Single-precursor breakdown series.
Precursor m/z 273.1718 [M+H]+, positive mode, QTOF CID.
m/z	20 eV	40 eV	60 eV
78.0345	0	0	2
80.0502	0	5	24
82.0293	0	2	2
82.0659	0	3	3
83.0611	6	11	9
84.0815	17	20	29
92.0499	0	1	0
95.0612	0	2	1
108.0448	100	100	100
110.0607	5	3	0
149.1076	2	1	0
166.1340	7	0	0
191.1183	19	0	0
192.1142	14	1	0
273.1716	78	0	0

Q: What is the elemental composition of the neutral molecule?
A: C15H20N4O
Q: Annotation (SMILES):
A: Cc1c[nH]cc1C(=O)N1CCCCC1c1ccnn1C
